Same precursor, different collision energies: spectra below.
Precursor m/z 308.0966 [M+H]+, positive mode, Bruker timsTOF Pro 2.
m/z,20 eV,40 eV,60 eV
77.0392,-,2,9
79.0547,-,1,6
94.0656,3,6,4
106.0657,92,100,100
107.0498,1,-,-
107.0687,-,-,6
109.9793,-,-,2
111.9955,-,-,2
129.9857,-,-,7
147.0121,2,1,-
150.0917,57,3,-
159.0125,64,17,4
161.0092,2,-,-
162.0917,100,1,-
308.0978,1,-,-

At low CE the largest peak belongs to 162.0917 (C10H12NO+); by high CE, 106.0657 (C7H8N+) is largest.
Molecular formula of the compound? C15H15ClFN3O
Elucidated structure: CCNC(=O)c1ccc(CNc2ncc(Cl)cc2F)cc1
